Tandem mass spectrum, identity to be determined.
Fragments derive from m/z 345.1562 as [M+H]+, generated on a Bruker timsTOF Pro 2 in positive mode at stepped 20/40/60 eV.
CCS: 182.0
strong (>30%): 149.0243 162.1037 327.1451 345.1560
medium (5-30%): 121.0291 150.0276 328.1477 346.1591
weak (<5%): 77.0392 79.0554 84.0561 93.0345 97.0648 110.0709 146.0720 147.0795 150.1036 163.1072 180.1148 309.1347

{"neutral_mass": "344.1485", "precursor_ion": "C17H21N4O4+", "fragments": "327.1451 C17H19N4O3+, 180.1148 C9H14N3O+, 162.1037 C9H12N3+, 149.0243 C8H5O3+, 121.0291 C7H5O2+, 84.0561 C3H6N3+", "neutral_losses": "H2O (water) to 327.1451", "diagnostic_ions": "77.0392 = phenyl", "formula": "C17H20N4O4", "rdbe": "10", "groups": "amide, alcohol, benzene ring", "smiles": "Cn1cnnc1C1CC(O)C(CNC(=O)c2cccc3c2OCO3)C1"}
